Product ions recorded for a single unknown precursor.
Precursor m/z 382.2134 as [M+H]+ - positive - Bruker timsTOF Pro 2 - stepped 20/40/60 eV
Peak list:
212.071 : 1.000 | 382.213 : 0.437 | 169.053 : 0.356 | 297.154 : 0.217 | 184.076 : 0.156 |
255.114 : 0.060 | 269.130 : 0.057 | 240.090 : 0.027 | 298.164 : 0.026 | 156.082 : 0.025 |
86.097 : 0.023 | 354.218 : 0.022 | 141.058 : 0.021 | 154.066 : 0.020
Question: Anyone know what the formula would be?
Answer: C22H27N3O3
Question: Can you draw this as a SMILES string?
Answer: O=C1N(CCC)CCN(C(=O)c2ccc(OC)c(-c3ccccn3)c2)C1(C)C
